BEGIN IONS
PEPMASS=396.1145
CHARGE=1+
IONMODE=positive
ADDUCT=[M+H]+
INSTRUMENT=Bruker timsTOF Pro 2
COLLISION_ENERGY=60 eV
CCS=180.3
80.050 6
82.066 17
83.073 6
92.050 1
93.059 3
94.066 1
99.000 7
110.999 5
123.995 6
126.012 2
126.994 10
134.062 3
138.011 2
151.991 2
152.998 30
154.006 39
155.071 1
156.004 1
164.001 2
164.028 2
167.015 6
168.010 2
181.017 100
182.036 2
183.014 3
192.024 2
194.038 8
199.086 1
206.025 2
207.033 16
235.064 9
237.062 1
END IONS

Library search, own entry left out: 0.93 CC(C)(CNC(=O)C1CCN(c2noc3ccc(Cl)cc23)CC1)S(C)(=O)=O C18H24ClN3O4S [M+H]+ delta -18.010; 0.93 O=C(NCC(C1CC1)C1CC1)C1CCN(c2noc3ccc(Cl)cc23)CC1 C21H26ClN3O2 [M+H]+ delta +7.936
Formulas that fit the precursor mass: C18H22ClN3O3S (+0.5 ppm), C12H26FNO8S2 (-2.9 ppm), C18H21NO7S (+8.5 ppm), C20H18N3O4P (+9.4 ppm); 166 CHNOPSFCl formulas within 10 ppm
Which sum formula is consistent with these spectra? C18H22ClN3O3S
Report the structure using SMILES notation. CC1CN(C(=O)C2CCN(c3noc4ccc(Cl)cc34)CC2)CCS1=O
Identify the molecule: 4-[1-(5-chloro-1,2-benzoxazol-3-yl)piperidine-4-carbonyl]-2-methyl-1lambda4-thiomorpholin-1-one
